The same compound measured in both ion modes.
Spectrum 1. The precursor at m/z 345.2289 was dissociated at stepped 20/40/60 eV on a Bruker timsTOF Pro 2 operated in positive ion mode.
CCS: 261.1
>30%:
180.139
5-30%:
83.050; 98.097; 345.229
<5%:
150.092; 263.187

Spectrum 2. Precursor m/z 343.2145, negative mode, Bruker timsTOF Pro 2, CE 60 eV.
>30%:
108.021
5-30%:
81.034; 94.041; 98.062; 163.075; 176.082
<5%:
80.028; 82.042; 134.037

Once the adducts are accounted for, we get 344.2216 from 345.2289 as [M+H]+; 344.2218 from 343.2145 as [M-H]-.
1. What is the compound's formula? C19H28N4O2
2. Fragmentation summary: from the [M+H]+ precursor, 180.139 C11H18NO+, 98.097 C6H12N+, 83.050 C5H7O+
3. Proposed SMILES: CC1CC1C(=O)N1CCCCC1Cn1cc(NC(=O)C2CC2C)cn1
